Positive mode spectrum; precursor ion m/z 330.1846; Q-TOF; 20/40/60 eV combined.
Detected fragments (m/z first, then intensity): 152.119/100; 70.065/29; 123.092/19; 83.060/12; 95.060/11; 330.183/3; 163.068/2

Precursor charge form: [M+H]+
Calculate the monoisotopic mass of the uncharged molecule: 329.1764
Parent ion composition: C16H21FN7+
Determine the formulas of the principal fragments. 152.119 C8H14N3+, 123.092 C7H11N2+, 70.065 C4H8N+
Q: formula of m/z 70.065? C4H8N+
Determine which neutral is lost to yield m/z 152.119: C8H7FN4
Proposed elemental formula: C16H20FN7
Ring/double-bond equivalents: 10
Substructures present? secondary amine, benzene ring, pyrazole, aryl fluoride
Suggested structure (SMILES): Cc1ccc(F)c(-n2nnnc2CNC(C)Cn2cc(C)cn2)c1
